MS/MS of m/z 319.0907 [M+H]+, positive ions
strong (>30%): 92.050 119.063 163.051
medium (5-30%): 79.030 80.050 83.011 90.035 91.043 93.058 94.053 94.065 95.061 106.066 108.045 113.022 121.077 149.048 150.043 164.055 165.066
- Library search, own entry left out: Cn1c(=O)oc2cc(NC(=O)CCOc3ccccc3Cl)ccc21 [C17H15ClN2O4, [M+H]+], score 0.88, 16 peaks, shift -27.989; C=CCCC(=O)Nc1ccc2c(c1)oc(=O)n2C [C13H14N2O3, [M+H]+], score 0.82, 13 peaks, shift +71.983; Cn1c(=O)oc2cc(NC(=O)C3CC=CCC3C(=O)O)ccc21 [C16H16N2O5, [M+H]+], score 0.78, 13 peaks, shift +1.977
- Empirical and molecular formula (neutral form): C13H13F3N2O4
- Peak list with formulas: 165.066 C8H9N2O2+; 149.048 C8H7NO2+; 113.022 C3H4F3O+
- SMILES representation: Cn1c(=O)oc2cc(NC(=O)CCOCC(F)(F)F)ccc21
- MS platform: Bruker timsTOF Pro 2
- Energy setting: 60 eV
- CCS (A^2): 170.9
